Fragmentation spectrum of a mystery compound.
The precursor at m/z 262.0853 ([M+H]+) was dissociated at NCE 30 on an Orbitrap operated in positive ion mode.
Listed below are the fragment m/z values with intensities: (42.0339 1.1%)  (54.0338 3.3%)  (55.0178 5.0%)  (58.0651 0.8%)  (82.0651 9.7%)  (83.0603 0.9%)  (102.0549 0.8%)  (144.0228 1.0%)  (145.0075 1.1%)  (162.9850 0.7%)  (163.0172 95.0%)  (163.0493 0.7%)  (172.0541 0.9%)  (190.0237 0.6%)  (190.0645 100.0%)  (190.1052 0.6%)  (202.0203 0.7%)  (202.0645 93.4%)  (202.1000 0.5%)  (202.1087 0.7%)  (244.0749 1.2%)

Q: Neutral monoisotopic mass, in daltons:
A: 261.0783
Q: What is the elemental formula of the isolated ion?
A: C9H16N3O4S+
Q: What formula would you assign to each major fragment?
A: 202.0645 C7H12N3O2S+; 190.0645 C6H12N3O2S+; 82.0651 C5H8N+; 55.0178 C3H3O+; 54.0338 C3H4N+
Q: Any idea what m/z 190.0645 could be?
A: C6H12N3O2S+
Q: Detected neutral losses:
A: C2H4O2 (acetic acid) to 202.0645
Q: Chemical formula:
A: C9H15N3O4S
Q: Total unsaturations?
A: 4
Q: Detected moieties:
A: carboxylic acid; sulfonamide; imidazole
Q: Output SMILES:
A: c1(S(=O)(=O)N(CC)CCC(=O)O)cn(C)cn1
